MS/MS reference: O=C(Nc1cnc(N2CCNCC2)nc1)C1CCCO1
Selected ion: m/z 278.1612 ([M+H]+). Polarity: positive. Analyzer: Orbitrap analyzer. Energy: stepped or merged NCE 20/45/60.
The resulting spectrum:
# m/e|Int.|assignment
70.065|0.03|C4H8N+
71.049|0.07|C4H7O+
110.071|0.06|
136.051|0.02|C6H6N3O+
137.082|0.43|C6H9N4+
163.061|0.39|C7H7N4O+
207.124|0.42|C10H15N4O+
235.119|0.39|C11H15N4O2+
278.161|1.00|C13H20N5O2+
